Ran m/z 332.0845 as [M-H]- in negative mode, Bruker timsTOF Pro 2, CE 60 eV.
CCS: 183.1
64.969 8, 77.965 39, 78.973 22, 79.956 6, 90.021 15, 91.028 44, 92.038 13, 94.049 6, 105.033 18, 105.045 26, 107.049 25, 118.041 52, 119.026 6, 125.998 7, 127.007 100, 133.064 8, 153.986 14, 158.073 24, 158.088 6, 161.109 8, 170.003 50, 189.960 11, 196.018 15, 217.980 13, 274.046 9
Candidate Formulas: C21H16ClNO (-0.8 ppm), C13H20ClN3O3S (+1.2 ppm), C15H21Cl2NO3 (+5.8 ppm), C14H21ClNO4P (+6.3 ppm), C16H16FN3O2S (-8.9 ppm); 74 CHNOPSFCl formulas within 10 ppm
Formula: C13H20ClN3O3S
Fragments: 217.980 C6H5ClN3O2S-; 196.018 C7H6N3O2S-; 170.003 C5H4N3O2S-; 127.007 C5H4ClN2-; 105.045 C6H5N2-; 91.028 C5H3N2-; 78.973 HNO2S-; 77.965 NO2S-
Groups: alcohol; sulfonamide; pyridine; aryl chloride
Smiles: O=S(=O)(NCCC1CC1)c1cnc(NCCCO)c(Cl)c1
